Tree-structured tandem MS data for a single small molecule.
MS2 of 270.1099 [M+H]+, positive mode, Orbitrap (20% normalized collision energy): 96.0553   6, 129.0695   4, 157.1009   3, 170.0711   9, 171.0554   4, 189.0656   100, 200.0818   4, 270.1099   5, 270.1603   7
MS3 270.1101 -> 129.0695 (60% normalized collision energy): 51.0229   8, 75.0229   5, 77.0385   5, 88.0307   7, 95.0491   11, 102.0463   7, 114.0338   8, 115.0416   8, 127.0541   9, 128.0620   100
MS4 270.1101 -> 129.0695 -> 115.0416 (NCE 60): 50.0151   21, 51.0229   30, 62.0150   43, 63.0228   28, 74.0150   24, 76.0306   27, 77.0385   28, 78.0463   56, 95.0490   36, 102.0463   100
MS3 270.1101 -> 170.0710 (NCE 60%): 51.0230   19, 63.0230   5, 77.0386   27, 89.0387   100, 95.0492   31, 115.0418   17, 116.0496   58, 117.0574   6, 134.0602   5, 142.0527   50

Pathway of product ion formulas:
C12H12N7O+ -(C2H4N4O)-> C10H8N3+
formula	C12H11N7O
smiles	O=C(NCc1nn[nH]n1)c1ccn(-c2ccccc2)n1
